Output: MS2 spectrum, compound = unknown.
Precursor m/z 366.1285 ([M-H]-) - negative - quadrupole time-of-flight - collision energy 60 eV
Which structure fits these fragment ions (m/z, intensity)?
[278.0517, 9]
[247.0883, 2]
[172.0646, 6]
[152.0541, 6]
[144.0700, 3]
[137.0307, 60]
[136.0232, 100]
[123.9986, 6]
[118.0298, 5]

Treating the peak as [M-H]- leaves a neutral of 366.1285 + 1.0073 = 367.1358 Da.
86 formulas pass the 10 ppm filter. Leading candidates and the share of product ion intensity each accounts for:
C20H21N3O2S +0.9 ppm, 100%
C13H21N9S2 -1.0 ppm, 96%
C12H17N9O5 +1.4 ppm, 96%
C10H19F2N9O2S +2.0 ppm, 100%
C12H25N5O4S2 +2.7 ppm, 96%
Tied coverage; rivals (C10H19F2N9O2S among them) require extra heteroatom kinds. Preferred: C20H21N3O2S, +0.9 ppm, RDBE 12.
The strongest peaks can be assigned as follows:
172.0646 C10H8N2O-, loss of C10H12NOS
152.0541 C8H10NS-, loss of C12H10N2O2
137.0307 C7H7NS-, loss of C13H13N2O2
136.0232 C7H6NS-, loss of C13H14N2O2
Each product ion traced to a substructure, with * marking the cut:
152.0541 *N(C)c1cccc(SC)c1
The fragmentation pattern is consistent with COc1cccc(-c2nc(C(=O)N(C)c3cccc(SC)c3)c(C)[nH]2)c1, formula C20H21N3O2S.
